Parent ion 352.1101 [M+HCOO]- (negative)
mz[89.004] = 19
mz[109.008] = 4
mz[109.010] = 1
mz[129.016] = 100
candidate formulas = C12H22ClN3O2S (-0.7 ppm), C8H20F2N3O5P (+3.4 ppm), C15H15F2N3O2 (-4.4 ppm), C17H19ClFNO (-6.6 ppm); 41 CHNOPSFCl formulas within 10 ppm
formula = C15H15F2N3O2
precursor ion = C16H16F2N3O4-
fragments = 129.016 C6H3F2O-, 89.004 C6HO-
smiles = O=C(NCCOc1ccc(F)c(F)c1)NCc1ccncc1
instrument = Bruker timsTOF Pro 2
collision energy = 60 eV
ccs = 183.8
